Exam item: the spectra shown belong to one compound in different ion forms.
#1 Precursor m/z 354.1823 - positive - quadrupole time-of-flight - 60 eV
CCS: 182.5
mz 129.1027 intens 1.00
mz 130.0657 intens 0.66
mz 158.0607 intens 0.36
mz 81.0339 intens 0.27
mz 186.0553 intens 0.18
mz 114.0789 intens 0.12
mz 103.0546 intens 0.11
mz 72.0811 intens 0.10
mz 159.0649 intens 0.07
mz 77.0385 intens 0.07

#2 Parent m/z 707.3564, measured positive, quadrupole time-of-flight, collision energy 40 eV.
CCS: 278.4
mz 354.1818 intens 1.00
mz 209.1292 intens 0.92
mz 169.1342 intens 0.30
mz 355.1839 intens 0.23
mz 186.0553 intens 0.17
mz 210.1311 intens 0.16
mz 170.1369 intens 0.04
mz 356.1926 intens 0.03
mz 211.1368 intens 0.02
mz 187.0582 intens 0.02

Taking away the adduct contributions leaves 353.1750 from 354.1823 as [M+H]+; 353.1746 from 707.3564 as [2M+H]+.
- From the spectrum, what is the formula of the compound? C20H23N3O3
- Which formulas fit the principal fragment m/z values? from the [2M+H]+ precursor, 354.1818 C20H24N3O3+, 209.1292 C11H17N2O2+, 186.0553 C11H8NO2+, 169.1342 C9H17N2O+
- Structure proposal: c1(CN(CCN(C)C)C(=O)Cn2ccc(=O)c3ccccc32)ccco1
